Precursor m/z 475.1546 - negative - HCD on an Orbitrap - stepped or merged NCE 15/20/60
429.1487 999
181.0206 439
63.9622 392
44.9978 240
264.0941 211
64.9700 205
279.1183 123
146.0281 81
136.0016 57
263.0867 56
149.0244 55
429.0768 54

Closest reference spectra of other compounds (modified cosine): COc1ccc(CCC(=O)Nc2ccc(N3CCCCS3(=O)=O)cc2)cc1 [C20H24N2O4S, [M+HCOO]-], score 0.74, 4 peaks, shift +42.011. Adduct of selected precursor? [M+HCOO]-. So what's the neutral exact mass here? 430.1562. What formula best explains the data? C22H26N2O5S. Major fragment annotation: 429.1487 C22H25N2O5S-; 181.0206 C8H7NO2S-; 149.0244 C8H5O3-; 146.0281 C5H8NO2S-; 64.9700 HO2S-; 63.9622 O2S-. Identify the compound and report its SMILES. COc1ccc(C(=O)N2CCc3cc(S(=O)(=O)NC4CCCC4)ccc32)c(OC)c1.
